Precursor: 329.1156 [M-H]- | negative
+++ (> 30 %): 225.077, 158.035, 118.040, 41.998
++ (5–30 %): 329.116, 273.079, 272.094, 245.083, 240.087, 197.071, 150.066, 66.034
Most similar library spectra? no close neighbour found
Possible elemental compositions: C17H24ClFOS (+2.5 ppm), C11H20F2N2O7 (-3.0 ppm), C15H15FN6O2 (-3.6 ppm), C13H14F4N6 (+3.8 ppm), C15H20F2N2O2S (+4.6 ppm); 30 CHNOPSFCl formulas within 5 ppm
Deduce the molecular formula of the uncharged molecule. C15H15FN6O2
Enter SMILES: O=C(Cn1nnc2ccccc21)N1CC(F)CC1c1nc(C)no1
Which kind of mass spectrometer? Orbitrap ID-X
Which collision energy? 20% (normalized)
